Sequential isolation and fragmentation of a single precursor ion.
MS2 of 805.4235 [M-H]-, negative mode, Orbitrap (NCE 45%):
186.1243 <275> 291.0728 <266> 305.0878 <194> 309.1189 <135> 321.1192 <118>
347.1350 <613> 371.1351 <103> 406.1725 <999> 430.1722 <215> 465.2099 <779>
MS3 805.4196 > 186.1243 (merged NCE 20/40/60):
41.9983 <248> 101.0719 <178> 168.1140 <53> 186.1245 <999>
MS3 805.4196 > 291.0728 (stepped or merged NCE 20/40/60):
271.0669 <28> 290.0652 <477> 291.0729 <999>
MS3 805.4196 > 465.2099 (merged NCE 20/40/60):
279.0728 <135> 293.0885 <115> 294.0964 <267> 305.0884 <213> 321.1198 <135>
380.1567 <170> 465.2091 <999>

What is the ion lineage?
C42H55F2N8O6- -(C34H39F2N5O4)-> C8H16N3O2-
Formula	C42H56F2N8O6
Name	Birinapant
Smiles	O=C(C(CC)NC(=O)C(C)NC)N1CC(O)CC1Cc1c(-c2[nH]c3cc(F)ccc3c2CC2CC(O)CN2C(=O)C(CC)NC(=O)C(C)NC)[nH]c2cc(F)ccc12
